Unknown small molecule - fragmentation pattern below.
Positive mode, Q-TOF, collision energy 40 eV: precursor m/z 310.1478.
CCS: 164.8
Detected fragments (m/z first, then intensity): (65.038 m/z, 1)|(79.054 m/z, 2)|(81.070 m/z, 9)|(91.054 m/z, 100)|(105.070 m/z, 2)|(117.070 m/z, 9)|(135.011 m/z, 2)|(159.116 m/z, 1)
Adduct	[M+H]+
Formula	C16H23NO3S
Smiles	CC(C(=O)NC1CCCCC1c1ccccc1)S(C)(=O)=O
